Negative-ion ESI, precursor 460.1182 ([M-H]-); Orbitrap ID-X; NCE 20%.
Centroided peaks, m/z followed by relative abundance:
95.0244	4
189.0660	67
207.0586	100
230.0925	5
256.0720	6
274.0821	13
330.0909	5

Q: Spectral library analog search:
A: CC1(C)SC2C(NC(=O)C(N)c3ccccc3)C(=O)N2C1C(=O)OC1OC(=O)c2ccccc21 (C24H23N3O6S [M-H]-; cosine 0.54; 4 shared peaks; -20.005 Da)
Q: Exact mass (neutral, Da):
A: 461.1257
Q: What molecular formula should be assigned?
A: C21H23N3O7S
Q: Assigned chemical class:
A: Beta lactams
Q: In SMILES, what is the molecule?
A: Cc1oc(=O)oc1COC(=O)C1N2C(=O)C(NC(=O)C(N)c3ccccc3)C2SC1(C)C
Q: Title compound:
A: Lenampicillin
